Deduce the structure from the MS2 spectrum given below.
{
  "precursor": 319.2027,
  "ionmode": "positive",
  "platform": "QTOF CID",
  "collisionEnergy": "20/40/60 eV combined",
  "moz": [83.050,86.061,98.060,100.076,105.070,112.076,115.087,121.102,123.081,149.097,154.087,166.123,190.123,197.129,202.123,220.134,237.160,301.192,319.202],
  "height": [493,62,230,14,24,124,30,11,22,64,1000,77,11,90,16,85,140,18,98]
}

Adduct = [M+H]+
Neutral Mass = 318.1943
Precursor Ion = C18H27N2O3+
Fragments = 237.160 C13H21N2O2+, 154.087 C8H12NO2+, 112.076 C6H10NO+, 98.060 C5H8NO+, 83.050 C5H7O+
Formula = C18H26N2O3
Smiles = c1c(C)cc(C)cc1OCCNC(=O)CCNC(=O)C1CC1C
